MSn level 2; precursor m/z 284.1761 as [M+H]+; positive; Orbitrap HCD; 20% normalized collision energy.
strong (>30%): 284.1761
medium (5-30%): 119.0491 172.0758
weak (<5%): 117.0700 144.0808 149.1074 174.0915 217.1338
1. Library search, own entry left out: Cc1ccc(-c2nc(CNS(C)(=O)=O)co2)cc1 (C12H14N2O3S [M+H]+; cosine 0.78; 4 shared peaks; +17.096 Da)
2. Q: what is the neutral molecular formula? C17H21N3O
3. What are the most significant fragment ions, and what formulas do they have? 217.1338 C13H17N2O+, 172.0758 C11H10NO+, 144.0808 C10H10N+
4. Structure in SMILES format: Cc1ccc(-c2nc(CN3CC4CNCC4C3)co2)cc1
